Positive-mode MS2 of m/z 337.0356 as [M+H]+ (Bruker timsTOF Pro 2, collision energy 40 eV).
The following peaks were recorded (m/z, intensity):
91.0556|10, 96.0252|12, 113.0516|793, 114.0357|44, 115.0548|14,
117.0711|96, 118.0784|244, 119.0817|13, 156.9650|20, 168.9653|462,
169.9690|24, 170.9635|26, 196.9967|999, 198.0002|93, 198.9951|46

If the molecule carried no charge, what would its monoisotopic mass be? 336.0274
Ion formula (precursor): C15H15BrFN2O+
Annotate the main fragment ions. 113.0516 C5H6FN2+
Fragment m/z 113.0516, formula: C5H6FN2+
Anyone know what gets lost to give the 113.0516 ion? C10H9BrO
Based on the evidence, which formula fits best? C15H14BrFN2O
Index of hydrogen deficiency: 9
Contained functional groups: amide, benzene ring, pyridine, aryl fluoride, aryl bromide
Tentative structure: CC(C)(C(=O)Nc1ccncc1F)c1ccc(Br)cc1
